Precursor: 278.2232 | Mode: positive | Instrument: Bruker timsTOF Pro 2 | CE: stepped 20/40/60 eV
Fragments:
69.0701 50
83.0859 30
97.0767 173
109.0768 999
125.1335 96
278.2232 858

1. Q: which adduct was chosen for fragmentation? [M+H]+
2. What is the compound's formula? C16H27N3O
3. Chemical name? (1R,3S)-N-[(1,3-dimethyl-1H-pyrazol-5-yl)methyl]-1,2,2,3-tetramethylcyclopentane-1-carboxamide
4. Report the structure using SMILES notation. Cc1cc(CNC(=O)C2(C)CCC(C)C2(C)C)n(C)n1
